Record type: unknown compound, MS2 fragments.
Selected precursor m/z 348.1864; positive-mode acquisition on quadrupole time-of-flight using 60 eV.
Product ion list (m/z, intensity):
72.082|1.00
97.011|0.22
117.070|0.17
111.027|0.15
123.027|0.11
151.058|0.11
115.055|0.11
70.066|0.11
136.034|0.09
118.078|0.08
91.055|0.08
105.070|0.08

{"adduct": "[M+H]+", "formula": "C17H25N5OS", "smiles": "CCC1c2ccsc2CCN1C(=O)Nc1ccn(CCN(C)C)n1", "name": "N-{1-[2-(dimethylamino)ethyl]-1H-pyrazol-3-yl}-4-ethyl-4H,5H,6H,7H-thieno[3,2-c]pyridine-5-carboxamide"}
